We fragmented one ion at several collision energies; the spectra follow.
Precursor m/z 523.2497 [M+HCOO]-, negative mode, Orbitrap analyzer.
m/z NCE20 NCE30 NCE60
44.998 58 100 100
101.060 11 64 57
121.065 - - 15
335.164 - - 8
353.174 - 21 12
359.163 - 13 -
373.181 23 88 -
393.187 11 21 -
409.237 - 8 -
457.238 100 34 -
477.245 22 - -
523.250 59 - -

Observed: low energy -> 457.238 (C27H34FO5-) base peak; high energy -> 44.998 (CHO2-) base peak.
formula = C27H36F2O5
class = Pregnane steroids
smiles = CCCCC(=O)OCC(=O)C1C(C)CC2C3CC(F)C4=CC(=O)C=CC4(C)C3(F)C(O)CC21C
name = diflucortolone valerate
